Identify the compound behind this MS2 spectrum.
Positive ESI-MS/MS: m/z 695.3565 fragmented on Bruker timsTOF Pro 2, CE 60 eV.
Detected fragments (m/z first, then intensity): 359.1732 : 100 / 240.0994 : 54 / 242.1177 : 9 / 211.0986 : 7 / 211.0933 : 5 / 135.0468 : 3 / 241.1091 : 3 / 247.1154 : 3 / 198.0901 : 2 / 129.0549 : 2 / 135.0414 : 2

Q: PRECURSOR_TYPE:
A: [2M+Na]+
Q: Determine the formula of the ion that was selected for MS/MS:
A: C42H48N4NaO4+
Q: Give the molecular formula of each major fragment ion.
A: 359.1732 C21H24N2NaO2+; 242.1177 C15H16NO2+; 240.0994 C13H15NNaO2+
Q: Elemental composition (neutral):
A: C21H24N2O2
Q: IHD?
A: 11
Q: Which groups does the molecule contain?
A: amide, aniline nitrogen, benzene ring
Q: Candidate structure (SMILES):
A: N1(Cc2ccccc2NC(=O)CC2CCCO2)CCc2ccccc21
